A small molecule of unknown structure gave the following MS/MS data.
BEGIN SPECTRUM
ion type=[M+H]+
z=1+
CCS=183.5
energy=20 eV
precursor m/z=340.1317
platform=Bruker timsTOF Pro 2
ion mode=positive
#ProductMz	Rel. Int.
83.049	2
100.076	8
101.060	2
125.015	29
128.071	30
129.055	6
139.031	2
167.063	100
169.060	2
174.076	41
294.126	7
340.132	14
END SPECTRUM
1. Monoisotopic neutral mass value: 339.1237
2. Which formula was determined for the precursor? C17H23ClNO4+
3. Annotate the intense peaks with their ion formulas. 174.076 C7H12NO4+, 167.063 C10H12Cl+, 128.071 C6H10NO2+
4. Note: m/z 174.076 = C7H12NO4+
5. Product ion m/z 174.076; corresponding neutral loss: C10H11Cl
6. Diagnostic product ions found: 125.015 = chlorobenzyl
7. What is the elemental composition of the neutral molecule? C17H22ClNO4
8. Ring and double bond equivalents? 7
9. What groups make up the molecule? carboxylic acid, amide, benzene ring, aryl chloride
10. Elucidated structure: CC(C)C(NC(=O)C1CC(C)C(C(=O)O)O1)c1ccc(Cl)cc1
